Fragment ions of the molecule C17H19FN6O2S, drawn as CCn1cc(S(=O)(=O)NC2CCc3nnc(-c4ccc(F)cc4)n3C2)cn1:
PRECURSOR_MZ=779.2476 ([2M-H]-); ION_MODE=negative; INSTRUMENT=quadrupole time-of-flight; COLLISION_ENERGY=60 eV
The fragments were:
95.0611,"0.09"
159.0241,"0.02"
174.0343,"0.26"
389.1200,"1.00"
CCS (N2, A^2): 262.0
